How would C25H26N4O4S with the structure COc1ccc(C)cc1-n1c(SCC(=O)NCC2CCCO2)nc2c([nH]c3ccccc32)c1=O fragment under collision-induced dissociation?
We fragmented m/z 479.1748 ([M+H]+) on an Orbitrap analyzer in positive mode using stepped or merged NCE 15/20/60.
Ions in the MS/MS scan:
Major (> 30 %): [171.055; 189.066; 378.090 [C20H16N3O3S+]]
Moderate (5–30 %): [199.050; 479.174 [C25H27N4O4S+]]
Minor (≤ 5 %): [42.011; 143.060; 176.071]
